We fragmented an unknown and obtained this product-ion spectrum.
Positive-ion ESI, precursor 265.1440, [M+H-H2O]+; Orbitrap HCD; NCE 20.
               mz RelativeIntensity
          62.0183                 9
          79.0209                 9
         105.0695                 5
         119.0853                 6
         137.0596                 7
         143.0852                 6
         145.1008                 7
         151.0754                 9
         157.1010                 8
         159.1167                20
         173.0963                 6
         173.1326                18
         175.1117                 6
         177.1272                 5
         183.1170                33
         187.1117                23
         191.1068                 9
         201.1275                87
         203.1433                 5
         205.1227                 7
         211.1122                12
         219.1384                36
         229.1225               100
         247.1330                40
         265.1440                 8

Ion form [M+H-H2O]+; neutral M computed as 265.1440 + 17.0033 = 282.1473.
Against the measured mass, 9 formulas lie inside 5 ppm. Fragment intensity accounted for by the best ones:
C8H22N6O3S -0.4 ppm, 53%
C15H22O5 +2.0 ppm, 65%
C12H23FO6 -2.1 ppm, 19%
C16H18N4O -2.7 ppm, 22%
C13H24F2O2S +2.8 ppm, 12%
The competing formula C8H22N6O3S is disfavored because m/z 201.1275, explained by C15H22O5 as C14H17O+, is not a subformula ion of it.
The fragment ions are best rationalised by C15H22O5 (delta +2.0 ppm, RDBE 5).
Diagnostic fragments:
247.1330 C15H19O3+, loss of water (H2O)
229.1225 C15H17O2+, loss of two waters (H4O2)
219.1384 C14H19O2+, loss of formic acid (or H2O + CO) (CH2O2)
201.1275 C14H17O+, loss of CH4O3
187.1117 C13H15O+, loss of C2H6O3
183.1170 C14H15+, loss of CH6O4
159.1167 C12H15+, loss of C3H6O4
Annotation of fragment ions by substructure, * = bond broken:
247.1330 *C(=O)CCC1C(C)CCC2C(=C)C(=O)OC2C1(*)C
219.1384 *CCC1C(C)CCC2C(=C)C(=O)OC2C1(*)C
Molecule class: Terpene lactones
The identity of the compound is C=C1C(=O)OC2C1CCC(C)C(CCC(=O)O)C2(C)O, formula C15H22O5.
